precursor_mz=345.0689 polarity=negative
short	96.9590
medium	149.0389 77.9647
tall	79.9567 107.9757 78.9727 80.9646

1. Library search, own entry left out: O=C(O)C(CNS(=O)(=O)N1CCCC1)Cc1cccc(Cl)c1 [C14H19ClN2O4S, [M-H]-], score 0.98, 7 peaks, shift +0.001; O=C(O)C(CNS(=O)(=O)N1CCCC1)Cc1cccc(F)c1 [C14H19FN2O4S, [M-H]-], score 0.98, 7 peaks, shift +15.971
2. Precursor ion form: [M-H]-
3. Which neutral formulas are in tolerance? C11H22O8S2 (+1.6 ppm), C14H19ClN2O4S (+2.2 ppm), C12H12F6N2O3 (+2.8 ppm), C7H15F5N4O4S (+8.0 ppm); 117 CHNOPSFCl formulas within 10 ppm
4. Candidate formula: C14H19ClN2O4S
5. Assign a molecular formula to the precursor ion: C14H18ClN2O4S-
6. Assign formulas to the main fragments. 149.0389 C4H9N2O2S-, 96.9590 HO4S-, 79.9567 O3S-, 77.9647 NO2S-
7. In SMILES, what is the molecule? O=C(O)C(CNS(=O)(=O)N1CCCC1)Cc1ccccc1Cl
8. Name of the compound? 2-[(2-chlorophenyl)methyl]-3-[(pyrrolidine-1-sulfonyl)amino]propanoic acid
9. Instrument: Bruker timsTOF Pro 2
10. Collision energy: 60 eV
11. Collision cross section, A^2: 176.9
